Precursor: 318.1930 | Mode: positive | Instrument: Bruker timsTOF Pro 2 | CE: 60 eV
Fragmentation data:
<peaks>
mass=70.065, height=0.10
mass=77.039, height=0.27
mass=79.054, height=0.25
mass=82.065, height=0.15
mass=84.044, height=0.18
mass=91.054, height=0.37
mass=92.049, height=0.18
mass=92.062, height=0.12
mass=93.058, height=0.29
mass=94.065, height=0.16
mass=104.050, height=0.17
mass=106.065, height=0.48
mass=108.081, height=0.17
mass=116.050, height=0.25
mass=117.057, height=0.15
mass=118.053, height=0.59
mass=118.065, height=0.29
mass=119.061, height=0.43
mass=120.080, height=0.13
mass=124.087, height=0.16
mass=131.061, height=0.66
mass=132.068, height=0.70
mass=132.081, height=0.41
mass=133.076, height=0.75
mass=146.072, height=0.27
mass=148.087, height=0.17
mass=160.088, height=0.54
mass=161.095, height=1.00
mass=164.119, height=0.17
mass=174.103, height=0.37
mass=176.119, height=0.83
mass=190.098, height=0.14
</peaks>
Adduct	[M+H]+
Neutral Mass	317.1852
Precursor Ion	C16H24N5O2+
Fragments	176.119 C10H14N3+, 160.088 C9H10N3+, 133.076 C8H9N2+, 132.068 C8H8N2+, 131.061 C8H7N2+, 119.061 C7H7N2+, 118.053 C7H6N2+, 106.065 C7H8N+
Formula	C16H23N5O2
Rdbe	8
Groups	amide, aniline nitrogen, pyrrolidine
Smiles	CC(=O)N1CC(C(=O)N2CCCC2c2ccc(N(C)C)nn2)C1
